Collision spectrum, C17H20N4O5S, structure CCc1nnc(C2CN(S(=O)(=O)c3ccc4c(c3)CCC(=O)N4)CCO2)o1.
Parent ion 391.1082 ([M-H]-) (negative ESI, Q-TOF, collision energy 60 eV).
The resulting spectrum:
144.046  12 (C9H6NO-)
145.054  100
161.049  29
CCS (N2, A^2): 187.5
